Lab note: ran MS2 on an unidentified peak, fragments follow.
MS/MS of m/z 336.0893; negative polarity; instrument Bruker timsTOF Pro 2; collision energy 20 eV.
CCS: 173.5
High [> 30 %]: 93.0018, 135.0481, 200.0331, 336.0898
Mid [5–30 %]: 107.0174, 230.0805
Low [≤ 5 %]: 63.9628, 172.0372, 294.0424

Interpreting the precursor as [M-H]- gives M = 336.0893 + 1.0073, i.e. 337.0966 Da.
Formula: C14H18F3NO3S, +1.9 ppm, RDBE 5 (one of 78 candidates at 10 ppm).
Working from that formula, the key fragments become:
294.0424 C11H11F3NO3S-, loss of propene (C3H6)
230.0805 C11H11F3NO-, loss of C3H6O2S
200.0331 C9H5F3NO-, loss of C5H12O2S
172.0372 C8H5F3N-, loss of C6H12O3S
135.0481 C5H11O2S-, loss of C9H6F3NO
107.0174 C3H7O2S-, loss of C11H10F3NO
93.0018 C2H5O2S-, loss of C12H12F3NO
Substructure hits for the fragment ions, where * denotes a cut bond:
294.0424 *S(=O)(=O)C(C)C(=O)NCc1ccc(C(F)(F)F)cc1
230.0805 *C(C)C(=O)NCc1ccc(C(F)(F)F)cc1
200.0331 *C(=O)NCc1ccc(C(F)(F)F)cc1
172.0372 *NCc1ccc(C(F)(F)F)cc1
The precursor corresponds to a C14H18F3NO3S species with structure CC(C)S(=O)(=O)C(C)C(=O)NCc1ccc(C(F)(F)F)cc1.
